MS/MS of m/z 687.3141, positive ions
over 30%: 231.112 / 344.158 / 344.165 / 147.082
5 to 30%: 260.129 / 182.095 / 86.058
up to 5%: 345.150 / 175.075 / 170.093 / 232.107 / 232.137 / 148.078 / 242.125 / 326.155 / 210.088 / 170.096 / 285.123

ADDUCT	[2M+H]+
FORMULA	C18H21N3O4
FRAGMENTS	260.129 C15H18NO3+, 232.107 C12H14N3O2+, 182.095 C13H12N+, 175.075 C11H11O2+, 170.093 C7H12N3O2+, 147.082 C10H11O+
SMILES	Cc1nnc(C2COCCN2C(=O)COc2ccc3c(c2)CCC3)o1
INSTRUMENT	Bruker timsTOF Pro 2
COLLISION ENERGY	40 eV
CCS	253.7
